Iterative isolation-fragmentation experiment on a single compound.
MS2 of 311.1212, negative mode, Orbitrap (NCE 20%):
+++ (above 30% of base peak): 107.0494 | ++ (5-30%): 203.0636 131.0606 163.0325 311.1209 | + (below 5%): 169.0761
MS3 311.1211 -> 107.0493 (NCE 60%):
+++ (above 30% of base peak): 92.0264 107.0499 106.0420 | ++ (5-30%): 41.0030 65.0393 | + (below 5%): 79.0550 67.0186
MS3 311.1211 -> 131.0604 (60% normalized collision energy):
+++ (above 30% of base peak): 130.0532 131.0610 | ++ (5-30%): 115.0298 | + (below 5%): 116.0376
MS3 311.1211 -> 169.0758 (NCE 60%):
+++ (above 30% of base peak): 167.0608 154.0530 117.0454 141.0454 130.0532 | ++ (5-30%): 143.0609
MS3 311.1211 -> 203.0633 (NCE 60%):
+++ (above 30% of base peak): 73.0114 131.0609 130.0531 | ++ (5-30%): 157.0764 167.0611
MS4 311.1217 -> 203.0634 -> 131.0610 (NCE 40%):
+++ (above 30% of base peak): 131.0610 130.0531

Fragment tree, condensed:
C18H19N2OS- -(C11H12N2S)-> C7H7O-
C18H19N2OS- -(C10H12OS)-> C8H7N2-
C18H19N2OS- -(C7H8O)-> C11H11N2S- -(C3H4S)-> C8H7N2-
Adduct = [M-H]-
Formula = C18H20N2OS
Smiles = Cc1cccc(OCCCSCc2nc3ccccc3[nH]2)c1
